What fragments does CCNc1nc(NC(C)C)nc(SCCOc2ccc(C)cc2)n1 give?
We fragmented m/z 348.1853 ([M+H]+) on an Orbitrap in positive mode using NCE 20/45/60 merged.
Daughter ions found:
peak_mz | norm. int. | ion
---: | ---: | ---:
348.1849 | 100 | C17H26N5OS+
198.0806 | 44 | C7H12N5S+
96.0554 | 23 | 
128.0275 | 21 | 
240.1276 | 20 | C10H18N5S+
103.0322 | 17 | 
68.0241 | 10 | 
156.0588 | 9 | 
138.1024 | 6 | 
102.0118 | 6 | 
214.1121 | 6 | C8H16N5S+
172.0650 | 6 | C5H10N5S+
